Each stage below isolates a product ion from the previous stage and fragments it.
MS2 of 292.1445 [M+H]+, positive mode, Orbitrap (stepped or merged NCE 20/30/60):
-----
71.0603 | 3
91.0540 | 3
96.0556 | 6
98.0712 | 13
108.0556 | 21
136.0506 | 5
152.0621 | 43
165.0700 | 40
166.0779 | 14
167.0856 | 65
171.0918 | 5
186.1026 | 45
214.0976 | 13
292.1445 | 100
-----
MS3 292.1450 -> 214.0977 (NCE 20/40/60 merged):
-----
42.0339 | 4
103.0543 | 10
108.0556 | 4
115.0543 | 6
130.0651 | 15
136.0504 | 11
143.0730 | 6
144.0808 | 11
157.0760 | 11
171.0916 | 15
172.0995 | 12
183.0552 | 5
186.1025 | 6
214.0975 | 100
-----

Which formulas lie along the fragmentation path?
C18H18N3O+ -(C6H6)-> C12H12N3O+
formula	C18H17N3O
smiles	Cn1cc(NC(=O)C(c2ccccc2)c2ccccc2)cn1
